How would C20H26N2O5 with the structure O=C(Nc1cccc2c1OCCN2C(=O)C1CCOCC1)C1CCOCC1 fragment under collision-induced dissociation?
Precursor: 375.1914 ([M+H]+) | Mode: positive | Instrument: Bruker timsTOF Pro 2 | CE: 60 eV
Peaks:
65.039:3 C5H5+
67.055:28 C5H7+
80.050:5 C5H6N+
85.065:28 C5H9O+
106.064:7 C7H8N+
108.044:21 C6H6NO+
121.076:14 C7H9N2+
123.056:25
133.077:6 C8H9N2+
134.060:8 C8H8NO+
151.087:100 C8H11N2O+
163.088:6 C9H11N2O+
177.065:6 C9H9N2O2+
189.066:3 C10H9N2O2+
217.095:3
217.101:3
Collision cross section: 198.5
